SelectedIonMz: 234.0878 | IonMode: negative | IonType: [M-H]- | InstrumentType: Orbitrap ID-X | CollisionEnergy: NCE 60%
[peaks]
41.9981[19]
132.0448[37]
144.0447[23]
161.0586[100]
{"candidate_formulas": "C6H14ClN7O (+1.0 ppm), C11H13N3O3 (-2.6 ppm), C6H13F4N3O2 (+2.9 ppm), C11H16ClF2N (+4.9 ppm); 5 CHNOPSFCl formulas within 5 ppm", "formula": "C11H13N3O3", "fragments": "161.0586 C8H7N3O-", "rdbe": "7"}
